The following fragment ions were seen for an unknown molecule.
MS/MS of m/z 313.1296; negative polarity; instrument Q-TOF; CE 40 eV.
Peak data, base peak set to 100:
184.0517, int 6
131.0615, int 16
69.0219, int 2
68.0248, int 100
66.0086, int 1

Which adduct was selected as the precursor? [M-H]-
Formula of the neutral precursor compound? C16H18N4O3
Connectivity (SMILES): CC1(C(=O)O)CCN(C(=O)c2ccccc2Cn2cncn2)C1
